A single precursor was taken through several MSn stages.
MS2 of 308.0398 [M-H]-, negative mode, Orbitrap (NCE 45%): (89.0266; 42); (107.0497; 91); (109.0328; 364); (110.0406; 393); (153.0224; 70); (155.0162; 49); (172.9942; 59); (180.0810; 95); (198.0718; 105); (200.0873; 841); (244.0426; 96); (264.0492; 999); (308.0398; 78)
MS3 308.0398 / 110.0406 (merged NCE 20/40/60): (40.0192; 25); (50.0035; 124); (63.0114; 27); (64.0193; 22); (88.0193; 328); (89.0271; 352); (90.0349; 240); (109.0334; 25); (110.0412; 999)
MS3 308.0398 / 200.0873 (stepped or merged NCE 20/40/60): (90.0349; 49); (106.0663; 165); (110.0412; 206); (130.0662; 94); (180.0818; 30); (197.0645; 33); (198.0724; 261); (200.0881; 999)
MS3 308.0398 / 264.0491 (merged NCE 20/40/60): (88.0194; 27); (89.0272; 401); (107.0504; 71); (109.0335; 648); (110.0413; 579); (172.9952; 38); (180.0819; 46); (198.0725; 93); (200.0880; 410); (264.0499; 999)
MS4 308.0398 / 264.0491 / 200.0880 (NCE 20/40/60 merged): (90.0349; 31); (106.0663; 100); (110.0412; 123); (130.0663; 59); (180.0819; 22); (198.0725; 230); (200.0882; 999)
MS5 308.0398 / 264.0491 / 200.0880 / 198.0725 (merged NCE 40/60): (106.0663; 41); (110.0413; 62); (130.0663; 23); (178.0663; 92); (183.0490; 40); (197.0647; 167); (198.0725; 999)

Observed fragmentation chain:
C14H11FNO4S-, minus C8H6O4S gives C6H5FN-
C14H11FNO4S-, minus CO2 gives C13H11FNO2S-
- Formula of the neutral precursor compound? C14H12FNO4S
- In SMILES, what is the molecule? Cc1cccc(S(=O)(=O)Nc2ccc(C(=O)O)c(F)c2)c1
